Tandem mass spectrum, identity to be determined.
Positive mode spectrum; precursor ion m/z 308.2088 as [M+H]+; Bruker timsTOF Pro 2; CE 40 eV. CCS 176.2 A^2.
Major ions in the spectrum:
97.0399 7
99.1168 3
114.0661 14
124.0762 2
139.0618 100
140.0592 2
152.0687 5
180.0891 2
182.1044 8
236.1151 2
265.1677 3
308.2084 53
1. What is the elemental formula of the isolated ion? C15H26N5O2+
2. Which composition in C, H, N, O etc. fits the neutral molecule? C15H25N5O2
3. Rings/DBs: 6
4. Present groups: amide, lactam
5. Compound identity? 2-ethyl-N-methyl-N-({8-oxo-5H,6H,7H,8H-[1,2,4]triazolo[4,3-a]pyrazin-3-yl}methyl)hexanamide
6. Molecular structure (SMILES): CCCCC(CC)C(=O)N(C)Cc1nnc2n1CCNC2=O
